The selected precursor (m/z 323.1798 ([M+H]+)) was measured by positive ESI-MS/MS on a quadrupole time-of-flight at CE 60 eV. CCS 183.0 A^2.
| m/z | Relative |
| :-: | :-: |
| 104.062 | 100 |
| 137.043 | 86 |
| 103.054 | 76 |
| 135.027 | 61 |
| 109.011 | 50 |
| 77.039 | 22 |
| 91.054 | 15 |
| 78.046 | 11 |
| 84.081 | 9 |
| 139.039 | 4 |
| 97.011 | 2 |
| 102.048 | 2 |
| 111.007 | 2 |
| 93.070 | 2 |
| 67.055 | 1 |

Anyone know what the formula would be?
C17H26N2O2S
Write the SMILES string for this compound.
CC(C)Sc1ccc(C(C)NC(=O)N2CCCC(O)C2)cc1
